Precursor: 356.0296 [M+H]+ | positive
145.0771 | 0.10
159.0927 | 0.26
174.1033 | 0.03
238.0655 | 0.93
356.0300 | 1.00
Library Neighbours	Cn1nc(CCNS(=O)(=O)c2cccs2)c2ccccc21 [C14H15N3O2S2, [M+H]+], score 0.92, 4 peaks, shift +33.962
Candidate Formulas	C14H14ClN3O2S2 (+2.0 ppm), C11H13Cl2F2N5S (-3.8 ppm), C9H20ClFNO4PS2 (-5.8 ppm); 134 CHNOPSFCl formulas within 10 ppm
Formula	C14H14ClN3O2S2
Fragments	238.0655 C10H12N3O2S+; 159.0927 C10H11N2+
Rdbe	9
Groups	sulfonamide; benzene ring; thiophene; pyrazole; aryl chloride
Smiles	Cn1nc(CCNS(=O)(=O)c2ccc(Cl)s2)c2ccccc21
Name	5-chloro-N-[2-(1-methyl-1H-indazol-3-yl)ethyl]thiophene-2-sulfonamide
Instrument	Bruker timsTOF Pro 2
Collision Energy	20 eV
Ccs	176.4
